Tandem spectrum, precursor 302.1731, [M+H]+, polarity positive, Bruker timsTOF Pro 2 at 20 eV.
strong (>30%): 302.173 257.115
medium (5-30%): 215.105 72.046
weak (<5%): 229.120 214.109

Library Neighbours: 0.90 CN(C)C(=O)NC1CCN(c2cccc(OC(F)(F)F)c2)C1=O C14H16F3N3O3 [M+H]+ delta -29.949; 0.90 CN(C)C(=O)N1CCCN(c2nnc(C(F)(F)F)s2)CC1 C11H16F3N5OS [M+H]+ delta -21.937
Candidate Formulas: C14H19N7O (+2.4 ppm), C9H25FN5O3P (-6.9 ppm), C8H24ClN7O3 (+9.7 ppm); 21 CHNOPSFCl formulas within 10 ppm
Formula: C14H19N7O
Precursor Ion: C14H20N7O+
Fragments: 257.115 C12H13N6O+; 215.105 C10H11N6+; 214.109 C11H12N5+; 72.046 C3H6NO+
Neutral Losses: C2H7N (dimethylamine or ethylamine) to 257.115
Groups: urea; piperazine; pyrazole
Smiles: C1CN(c2cncc(-n3cccn3)n2)CCN1C(=O)N(C)C
